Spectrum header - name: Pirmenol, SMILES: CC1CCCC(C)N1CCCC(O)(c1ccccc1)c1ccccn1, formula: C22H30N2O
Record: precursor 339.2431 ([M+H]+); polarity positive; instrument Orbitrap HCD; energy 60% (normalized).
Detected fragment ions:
# peak_mz height Annotation
226.1231 1000 C15H16NO+
126.1278 375 C8H16N+
105.0335 340 C7H5O+
208.1125 277 C15H14N+
193.0889 240 C14H11N+
167.0732 236 C12H9N+
120.0808 203 C8H10N+
180.0811 165 C13H10N+
